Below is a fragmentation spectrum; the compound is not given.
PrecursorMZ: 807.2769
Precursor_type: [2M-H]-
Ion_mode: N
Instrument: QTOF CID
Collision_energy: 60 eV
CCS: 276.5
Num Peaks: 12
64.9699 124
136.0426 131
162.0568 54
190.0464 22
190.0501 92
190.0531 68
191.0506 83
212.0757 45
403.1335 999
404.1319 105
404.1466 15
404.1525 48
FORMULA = C20H24N2O5S
SMILES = CCN(CC)S(=O)(=O)c1cccc(C(=O)NCc2ccc(C(=O)OC)cc2)c1
